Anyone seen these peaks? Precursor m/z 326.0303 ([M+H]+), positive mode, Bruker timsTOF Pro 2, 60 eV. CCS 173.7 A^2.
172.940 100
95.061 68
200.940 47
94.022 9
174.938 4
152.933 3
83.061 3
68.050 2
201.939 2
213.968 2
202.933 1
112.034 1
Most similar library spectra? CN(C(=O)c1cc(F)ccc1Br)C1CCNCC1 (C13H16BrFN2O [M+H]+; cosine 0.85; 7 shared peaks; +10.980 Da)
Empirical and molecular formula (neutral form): C13H13BrFN3O
Any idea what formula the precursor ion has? C13H14BrFN3O+
For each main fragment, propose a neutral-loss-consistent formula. 172.940 C6H3BrF+, 94.022 C6H3F+
Structure, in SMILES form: CN(Cc1cnn(C)c1)C(=O)c1cc(F)cc(Br)c1
